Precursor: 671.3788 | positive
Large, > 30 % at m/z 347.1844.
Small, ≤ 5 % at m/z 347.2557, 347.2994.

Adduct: [2M+Na]+
Neutral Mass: 324.1950
Formula: C19H24N4O
Fragments: 347.1844 C19H24N4NaO+
Instrument: Bruker timsTOF Pro 2
Collision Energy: 60 eV
Ccs: 275.1
